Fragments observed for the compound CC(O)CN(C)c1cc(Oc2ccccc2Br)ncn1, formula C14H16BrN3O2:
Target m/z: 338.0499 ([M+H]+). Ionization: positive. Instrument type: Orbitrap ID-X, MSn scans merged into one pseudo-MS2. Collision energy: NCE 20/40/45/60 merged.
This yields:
68.013 28
72.080 15 C4H10N+
81.045 33 C4H5N2+
82.029 19
93.057 13
132.044 14
139.086 100
158.047 20
172.063 11 C10H8N2O+
173.071 21 C10H9N2O+
181.960 13
198.986 40
200.082 53 C11H10N3O+
214.097 56 C12H12N3O+
280.008 18 C11H11BrN3O+
338.050 78 C14H17BrN3O2+
